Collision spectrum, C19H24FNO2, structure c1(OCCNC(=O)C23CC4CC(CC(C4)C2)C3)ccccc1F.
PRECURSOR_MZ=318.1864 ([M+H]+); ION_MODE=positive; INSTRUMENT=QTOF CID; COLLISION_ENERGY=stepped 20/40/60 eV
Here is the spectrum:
135.117: 100 | 318.187: 39 | 206.155: 16 | 93.070: 10 | 107.086: 8 | 79.054: 7 | 77.039: 4 | 91.054: 2 | 81.070: 2
